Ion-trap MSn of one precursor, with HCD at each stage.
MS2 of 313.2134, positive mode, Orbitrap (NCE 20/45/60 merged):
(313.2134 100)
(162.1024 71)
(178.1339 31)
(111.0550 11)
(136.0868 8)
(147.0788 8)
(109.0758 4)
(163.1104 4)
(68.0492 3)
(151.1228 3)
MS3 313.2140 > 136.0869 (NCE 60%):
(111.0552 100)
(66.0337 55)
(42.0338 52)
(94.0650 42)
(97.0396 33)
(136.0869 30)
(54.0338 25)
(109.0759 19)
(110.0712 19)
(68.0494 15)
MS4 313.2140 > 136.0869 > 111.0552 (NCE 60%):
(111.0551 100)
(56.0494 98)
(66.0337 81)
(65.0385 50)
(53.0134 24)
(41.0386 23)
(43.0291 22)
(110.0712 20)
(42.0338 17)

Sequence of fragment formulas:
C17H25N6+ -(C10H15N3)-> C7H10N3+
{"adduct": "[M+H]+", "formula": "C17H24N6", "smiles": "Cc1cnc(N2CCN(c3cc(C)nc(C(C)C)n3)CC2)nc1"}
